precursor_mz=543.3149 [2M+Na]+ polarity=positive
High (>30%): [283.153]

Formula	C14H20N4O
Fragments	283.153 C14H20N4NaO+
Instrument	Bruker timsTOF Pro 2
Collision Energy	40 eV
Ccs	231.7
